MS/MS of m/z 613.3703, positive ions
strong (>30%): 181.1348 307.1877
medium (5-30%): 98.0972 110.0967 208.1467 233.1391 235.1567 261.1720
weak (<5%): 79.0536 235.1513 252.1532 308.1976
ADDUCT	[2M+H]+
NEUTRAL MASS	306.1804
FORMULA	C14H22N6O2
PRECURSOR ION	C28H45N12O4+
SMILES	c1(CC)noc(CNC2CCCCC2n2cc(CO)nn2)n1
INSTRUMENT	Bruker timsTOF Pro 2
COLLISION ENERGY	20/40/60 eV combined
CCS	241.7
